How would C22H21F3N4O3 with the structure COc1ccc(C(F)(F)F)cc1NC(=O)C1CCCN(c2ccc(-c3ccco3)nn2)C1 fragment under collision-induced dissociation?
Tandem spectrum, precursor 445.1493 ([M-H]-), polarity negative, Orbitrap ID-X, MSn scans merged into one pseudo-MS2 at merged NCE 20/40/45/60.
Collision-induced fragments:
m/z, 相対強度
240.0637, 100
202.0117, 82
175.0247, 58
445.1487, 56
186.0668, 24
182.0058, 23
186.0171, 21
98.0036, 10
